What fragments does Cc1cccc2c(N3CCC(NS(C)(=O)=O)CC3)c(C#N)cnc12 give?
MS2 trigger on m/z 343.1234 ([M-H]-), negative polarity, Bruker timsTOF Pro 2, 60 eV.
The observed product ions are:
Tall | 77.978,78.987,104.990,120.013
Medium | 63.964,78.974,93.998,167.061,181.077,182.073,208.088
Short | 157.079
Ion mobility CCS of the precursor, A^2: 186.3
